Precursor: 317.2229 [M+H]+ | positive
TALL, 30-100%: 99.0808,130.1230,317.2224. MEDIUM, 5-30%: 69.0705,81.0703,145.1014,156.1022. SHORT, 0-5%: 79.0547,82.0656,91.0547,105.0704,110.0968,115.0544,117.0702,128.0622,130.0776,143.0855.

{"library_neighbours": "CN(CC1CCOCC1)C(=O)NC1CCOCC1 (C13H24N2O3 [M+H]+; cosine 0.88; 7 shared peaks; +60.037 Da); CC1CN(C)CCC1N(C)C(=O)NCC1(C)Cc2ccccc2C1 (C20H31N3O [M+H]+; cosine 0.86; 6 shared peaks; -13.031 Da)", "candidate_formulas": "C19H28N2O2 (+1.7 ppm), C17H33O3P (-3.5 ppm), C14H29ClN6 (+4.4 ppm), C17H27F3N2 (+9.5 ppm); 12 CHNOPSFCl formulas within 10 ppm", "formula": "C19H28N2O2", "fragments": "156.1022 C8H14NO2+; 145.1014 C11H13+; 130.1230 C7H16NO+; 117.0702 C9H9+; 99.0808 C6H11O+; 81.0703 C6H9+; 79.0547 C6H7+; 69.0705 C5H9+", "smiles": "CN(CC1CCOCC1)C(=O)NCCC1Cc2ccccc2C1", "instrument": "Bruker timsTOF Pro 2", "collision_energy": "20/40/60 eV combined", "ccs": "259.9"}
